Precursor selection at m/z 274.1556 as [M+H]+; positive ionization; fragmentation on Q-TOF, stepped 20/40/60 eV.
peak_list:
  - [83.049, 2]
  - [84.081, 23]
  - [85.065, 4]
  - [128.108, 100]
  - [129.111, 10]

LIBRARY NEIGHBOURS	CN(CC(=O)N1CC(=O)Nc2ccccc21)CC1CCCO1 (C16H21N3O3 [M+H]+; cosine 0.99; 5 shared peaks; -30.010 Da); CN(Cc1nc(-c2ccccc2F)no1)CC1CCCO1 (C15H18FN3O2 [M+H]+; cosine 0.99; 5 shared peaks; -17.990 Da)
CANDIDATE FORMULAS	C8H19N9S (-0.3 ppm), C15H19N3O2 (+2.2 ppm), C12H23ClF3N (+4.4 ppm), C9H21F2N3O4 (-6.2 ppm), C8H16FN9O (+7.8 ppm); 12 CHNOPSFCl formulas within 10 ppm
FORMULA	C15H19N3O2
FRAGMENTS	128.108 C7H14NO+, 85.065 C5H9O+, 84.081 C5H10N+
SMILES	CN(Cc1nnc(-c2ccccc2)o1)CC1CCCO1
